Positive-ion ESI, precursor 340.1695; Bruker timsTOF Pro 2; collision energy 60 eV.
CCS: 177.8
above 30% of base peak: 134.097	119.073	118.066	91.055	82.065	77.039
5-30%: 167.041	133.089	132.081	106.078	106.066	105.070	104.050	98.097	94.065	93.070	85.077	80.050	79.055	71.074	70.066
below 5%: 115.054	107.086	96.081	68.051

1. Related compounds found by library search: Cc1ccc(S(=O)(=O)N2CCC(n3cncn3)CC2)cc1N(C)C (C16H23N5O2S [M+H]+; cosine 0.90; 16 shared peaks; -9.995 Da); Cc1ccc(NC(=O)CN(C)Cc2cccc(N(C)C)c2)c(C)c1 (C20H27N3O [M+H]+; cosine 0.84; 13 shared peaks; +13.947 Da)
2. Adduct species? [M+H]+
3. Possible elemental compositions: C16H25N3O3S (+1.7 ppm), C18H26ClNO3 (+6.2 ppm), C9H22FN9O2S (+6.2 ppm), C18H23F2NO3 (-7.0 ppm); 41 CHNOPSFCl formulas within 10 ppm
4. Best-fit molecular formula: C16H25N3O3S
5. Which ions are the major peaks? 134.097 C9H12N+; 119.073 C8H9N+; 118.066 C8H8N+; 94.065 C6H8N+; 93.070 C7H9+; 91.055 C7H7+; 82.065 C5H8N+; 77.039 C6H5+
6. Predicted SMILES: c1(N(C)C)cc(S(=O)(=O)N2CCCNC(=O)C2CC)ccc1C
